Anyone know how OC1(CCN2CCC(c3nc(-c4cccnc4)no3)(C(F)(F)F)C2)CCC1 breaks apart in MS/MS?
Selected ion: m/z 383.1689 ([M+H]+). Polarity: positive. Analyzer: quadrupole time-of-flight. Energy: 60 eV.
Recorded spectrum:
strong (>30%): 78.0344 132.0560
medium (5-30%): 150.0529
weak (<5%): 80.0501 89.0205 103.0346 105.0452 109.0264 130.0464 137.0215 146.0391 196.0578
